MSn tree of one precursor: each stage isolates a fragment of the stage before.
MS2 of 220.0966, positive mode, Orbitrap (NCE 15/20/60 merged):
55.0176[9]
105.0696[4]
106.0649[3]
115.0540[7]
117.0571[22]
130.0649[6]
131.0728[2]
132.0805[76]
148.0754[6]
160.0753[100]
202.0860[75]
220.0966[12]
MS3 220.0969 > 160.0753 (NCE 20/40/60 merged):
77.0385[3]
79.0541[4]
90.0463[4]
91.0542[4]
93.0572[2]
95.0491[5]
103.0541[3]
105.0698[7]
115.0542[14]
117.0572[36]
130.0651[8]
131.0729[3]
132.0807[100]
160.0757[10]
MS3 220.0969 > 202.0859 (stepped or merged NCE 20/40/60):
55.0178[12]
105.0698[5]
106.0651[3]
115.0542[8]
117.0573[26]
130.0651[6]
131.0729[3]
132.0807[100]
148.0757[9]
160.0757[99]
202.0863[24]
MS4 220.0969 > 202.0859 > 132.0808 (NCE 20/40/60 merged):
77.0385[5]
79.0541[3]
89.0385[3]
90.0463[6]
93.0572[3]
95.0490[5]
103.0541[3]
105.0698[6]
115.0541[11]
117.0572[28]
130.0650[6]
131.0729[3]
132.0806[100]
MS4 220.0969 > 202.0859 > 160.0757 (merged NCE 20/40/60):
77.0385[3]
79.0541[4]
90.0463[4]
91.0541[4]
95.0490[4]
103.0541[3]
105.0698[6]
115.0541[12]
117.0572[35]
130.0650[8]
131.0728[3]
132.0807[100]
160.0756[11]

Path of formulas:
C12H14NO3+ -(C2H4O2)-> C10H10NO+
C12H14NO3+ -(H2O)-> C12H12NO2+ -(C3H2O2)-> C9H10N+
C12H14NO3+ -(H2O)-> C12H12NO2+ -(C2H2O)-> C10H10NO+
{"adduct": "[M+H]+", "formula": "C12H13NO3", "smiles": "O=C(O)CCN1C(=O)CCc2ccccc21"}
